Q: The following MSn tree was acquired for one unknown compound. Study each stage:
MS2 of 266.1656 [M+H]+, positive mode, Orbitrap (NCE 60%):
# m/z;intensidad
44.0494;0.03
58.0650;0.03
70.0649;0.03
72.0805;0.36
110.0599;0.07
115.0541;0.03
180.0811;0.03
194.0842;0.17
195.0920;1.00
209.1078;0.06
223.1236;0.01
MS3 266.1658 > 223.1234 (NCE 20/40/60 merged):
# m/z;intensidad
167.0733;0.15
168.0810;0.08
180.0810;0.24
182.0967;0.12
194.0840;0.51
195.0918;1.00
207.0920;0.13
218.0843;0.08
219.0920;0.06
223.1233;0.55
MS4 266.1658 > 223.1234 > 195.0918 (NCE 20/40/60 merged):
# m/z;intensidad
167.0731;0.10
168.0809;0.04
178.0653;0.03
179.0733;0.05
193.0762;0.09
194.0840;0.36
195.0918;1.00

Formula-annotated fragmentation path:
C17H20N3+ -(C2H5N)-> C15H15N2+ -(C2H4)-> C13H11N2+
1. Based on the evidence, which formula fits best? C17H19N3
2. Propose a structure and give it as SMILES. CN1CCN2c3ncccc3Cc3ccccc3C2C1
3. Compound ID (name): mirtazapine
